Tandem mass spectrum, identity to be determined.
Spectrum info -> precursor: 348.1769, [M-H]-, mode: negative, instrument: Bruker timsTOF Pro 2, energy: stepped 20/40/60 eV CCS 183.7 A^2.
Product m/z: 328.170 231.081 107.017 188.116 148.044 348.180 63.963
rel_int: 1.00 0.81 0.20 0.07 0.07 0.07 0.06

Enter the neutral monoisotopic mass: 349.1835. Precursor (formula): C15H27FN3O3S-. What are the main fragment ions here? 328.170 C15H26N3O3S-, 231.081 C9H15N2O3S-, 107.017 C3H7O2S-. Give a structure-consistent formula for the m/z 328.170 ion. C15H26N3O3S-. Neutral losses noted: FH (hydrogen fluoride) to 328.170. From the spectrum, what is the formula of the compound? C15H28FN3O3S. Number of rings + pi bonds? 3. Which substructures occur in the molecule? sulfonamide; urea; piperidine. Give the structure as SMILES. CCCS(=O)(=O)N1CCC(NC(=O)N2CCCC(C)(F)C2)CC1.
